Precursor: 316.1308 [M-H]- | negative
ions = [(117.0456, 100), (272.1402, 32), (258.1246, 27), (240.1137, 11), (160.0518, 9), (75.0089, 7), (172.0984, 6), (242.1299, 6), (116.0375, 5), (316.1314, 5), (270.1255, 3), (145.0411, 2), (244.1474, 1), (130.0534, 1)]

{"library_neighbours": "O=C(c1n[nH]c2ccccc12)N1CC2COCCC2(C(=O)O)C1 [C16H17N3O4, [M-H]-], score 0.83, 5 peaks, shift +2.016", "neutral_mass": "317.1376", "candidate_formulas": "C16H25ClFNS (+0.2 ppm), C16H19N3O4 (+1.6 ppm), C17H20FN3S (+5.9 ppm); 41 CHNOPSFCl formulas within 10 ppm", "formula": "C16H19N3O4", "smiles": "C(OCC1CCN(C(=O)c2cc3cccnc3[nH]2)CC1)C(=O)O", "instrument": "Bruker timsTOF Pro 2", "collision_energy": "40 eV", "ccs": "188.1"}
